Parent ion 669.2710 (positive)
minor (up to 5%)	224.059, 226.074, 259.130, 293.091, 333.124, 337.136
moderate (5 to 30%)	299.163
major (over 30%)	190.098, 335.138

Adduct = [2M+H]+
Formula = C15H19ClN6O
Fragments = 335.138 C15H20ClN6O+; 259.130 C12H15N6O+; 224.059 C10H11ClN3O+; 190.098 C10H12N3O+
Rdbe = 9
Groups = piperidine; aryl chloride
Smiles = Cn1ncc(N2CCC(c3nncn3C3CC3)CC2)c(Cl)c1=O
Instrument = Bruker timsTOF Pro 2
Collision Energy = 60 eV
Ccs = 237.7
